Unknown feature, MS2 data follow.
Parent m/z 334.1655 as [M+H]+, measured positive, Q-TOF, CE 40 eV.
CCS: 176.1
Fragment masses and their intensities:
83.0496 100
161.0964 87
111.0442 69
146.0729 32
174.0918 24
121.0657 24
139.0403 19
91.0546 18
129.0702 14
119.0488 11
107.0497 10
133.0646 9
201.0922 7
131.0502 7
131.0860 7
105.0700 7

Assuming [M+H]+, subtracting the adduct gives 334.1655 - 1.0073 = 333.1582 Da for the neutral.
There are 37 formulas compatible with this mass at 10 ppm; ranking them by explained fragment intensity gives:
C18H23NO5 +1.8 ppm, 100%
C16H20FN5O2 -5.6 ppm, 100%
C14H19N7O3 +9.9 ppm, 100%
The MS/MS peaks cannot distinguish C18H23NO5 from C14H19N7O3. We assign C18H23NO5 (+1.8 ppm error, RDBE 8).
Fragment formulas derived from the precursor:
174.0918 C11H12NO+, loss of C7H12O4
161.0964 C11H13O+, loss of C7H11NO4
146.0729 C10H10O+, loss of C8H14NO4
139.0403 C7H7O3+, loss of C11H17NO2
129.0702 C10H9+, loss of C8H15NO5
121.0657 C8H9O+, loss of C10H15NO4
111.0442 C6H7O2+, loss of C12H17NO3
91.0546 C7H7+, loss of C11H17NO5; benzyl/tropylium
83.0496 C5H7O+, loss of C13H17NO4
These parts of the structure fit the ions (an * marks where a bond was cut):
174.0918 *N1CCCC1c1ccc(OC)cc1
161.0964 *CCCC(*)c1ccc(OC)cc1
146.0729 *CCC(*)c1ccc(OC)cc1
121.0657 *C(*)c1ccc(OC)cc1
So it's COc1ccc(C2CCCN2C(=O)C2=CC(O)C(O)C(O)C2)cc1, which fits C18H23NO5.
